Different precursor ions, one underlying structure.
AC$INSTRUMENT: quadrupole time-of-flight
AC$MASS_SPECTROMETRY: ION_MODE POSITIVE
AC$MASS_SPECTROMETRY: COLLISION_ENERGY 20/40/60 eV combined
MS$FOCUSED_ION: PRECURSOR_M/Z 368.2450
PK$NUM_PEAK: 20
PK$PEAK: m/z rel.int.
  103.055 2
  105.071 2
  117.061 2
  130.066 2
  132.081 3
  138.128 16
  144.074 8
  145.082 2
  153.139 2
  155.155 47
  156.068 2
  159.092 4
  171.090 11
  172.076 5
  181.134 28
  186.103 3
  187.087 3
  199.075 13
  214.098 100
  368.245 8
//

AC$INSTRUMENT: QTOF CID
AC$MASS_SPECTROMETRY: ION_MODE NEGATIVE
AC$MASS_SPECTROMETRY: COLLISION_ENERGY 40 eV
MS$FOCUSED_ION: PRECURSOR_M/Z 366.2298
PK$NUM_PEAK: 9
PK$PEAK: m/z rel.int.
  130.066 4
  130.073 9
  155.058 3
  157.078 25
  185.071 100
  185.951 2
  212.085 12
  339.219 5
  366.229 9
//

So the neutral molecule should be 367.2377 from 368.2450 as [M+H]+; 367.2371 from 366.2298 as [M-H]-.
{"formula": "C21H29N5O", "fragments": "from the [M-H]- precursor, 339.219 C20H27N4O-, 185.071 C11H9N2O-, 157.078 C10H9N2-", "smiles": "Cc1ccc(-n2cc(NC(=O)N3CCC(C4CCNC4)CC3)cn2)c(C)c1"}
